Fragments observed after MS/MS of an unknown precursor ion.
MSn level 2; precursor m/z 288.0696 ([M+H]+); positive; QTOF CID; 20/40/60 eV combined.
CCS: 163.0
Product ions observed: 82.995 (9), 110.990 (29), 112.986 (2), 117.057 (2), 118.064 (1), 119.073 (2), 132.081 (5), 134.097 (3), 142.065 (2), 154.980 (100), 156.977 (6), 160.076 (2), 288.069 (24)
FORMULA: C15H13NO3S
GROUPS: carboxylic acid, amide, benzene ring, thiophene
SMILES: s1c(C(=O)O)ccc1C(=O)N1CCc2cccc(C)c21
